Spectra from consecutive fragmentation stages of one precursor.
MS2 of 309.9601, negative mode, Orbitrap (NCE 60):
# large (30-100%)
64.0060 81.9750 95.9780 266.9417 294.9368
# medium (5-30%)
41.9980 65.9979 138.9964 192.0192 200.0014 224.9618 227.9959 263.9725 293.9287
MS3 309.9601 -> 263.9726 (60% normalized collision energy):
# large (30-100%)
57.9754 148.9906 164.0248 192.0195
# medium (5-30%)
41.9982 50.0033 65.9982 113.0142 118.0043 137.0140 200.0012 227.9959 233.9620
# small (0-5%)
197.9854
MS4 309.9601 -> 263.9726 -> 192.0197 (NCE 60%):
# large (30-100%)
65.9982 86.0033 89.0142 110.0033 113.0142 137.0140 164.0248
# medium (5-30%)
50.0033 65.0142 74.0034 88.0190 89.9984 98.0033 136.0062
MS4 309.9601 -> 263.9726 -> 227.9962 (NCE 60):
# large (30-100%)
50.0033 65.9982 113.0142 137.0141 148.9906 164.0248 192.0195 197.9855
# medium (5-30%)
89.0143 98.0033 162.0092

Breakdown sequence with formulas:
C12H6Cl2N3OS- -(CH2S)-> C11H4Cl2N3O- -(Cl2H2)-> C11H2N3O-
C12H6Cl2N3OS- -(CH2S)-> C11H4Cl2N3O- -(ClH)-> C11H3ClN3O-
adduct	[M-H]-
formula	C12H7Cl2N3OS
smiles	CSc1nc(-c2ccc(Cl)cc2Cl)[nH]c(=O)c1C#N
name	2-(2,4-dichlorophenyl)-4-hydroxy-6-(methylsulfanyl)-5-pyrimidinecarbonitrile
